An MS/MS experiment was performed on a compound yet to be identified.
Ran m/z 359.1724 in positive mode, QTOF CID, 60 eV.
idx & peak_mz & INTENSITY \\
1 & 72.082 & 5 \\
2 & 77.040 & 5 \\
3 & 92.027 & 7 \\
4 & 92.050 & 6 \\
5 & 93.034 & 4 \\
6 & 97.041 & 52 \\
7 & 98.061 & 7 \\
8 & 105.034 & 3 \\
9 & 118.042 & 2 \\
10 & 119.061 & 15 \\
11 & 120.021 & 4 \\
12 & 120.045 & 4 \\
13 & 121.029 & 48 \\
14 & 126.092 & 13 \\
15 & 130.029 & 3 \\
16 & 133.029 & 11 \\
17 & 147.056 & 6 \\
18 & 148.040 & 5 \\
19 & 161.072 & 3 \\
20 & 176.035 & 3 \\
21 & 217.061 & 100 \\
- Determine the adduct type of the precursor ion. [M+H]+
- What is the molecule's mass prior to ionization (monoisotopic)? 358.1641
- Precursor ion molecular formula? C18H23N4O4+
- Product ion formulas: 217.061 C11H9N2O3+, 121.029 C7H5O2+, 97.041 C4H5N2O+
- The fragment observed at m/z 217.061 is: C11H9N2O3+
- Which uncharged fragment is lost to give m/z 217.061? C7H14N2O
- Which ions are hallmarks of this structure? 77.040 = phenyl
- Write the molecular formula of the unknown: C18H22N4O4
- Determine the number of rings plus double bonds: 10
- Can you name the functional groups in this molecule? amide, benzene ring, pyrrolidine
- Structural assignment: Cc1nc(COc2ccc(C(=O)NCCC(=O)N3CCCC3)cc2)no1
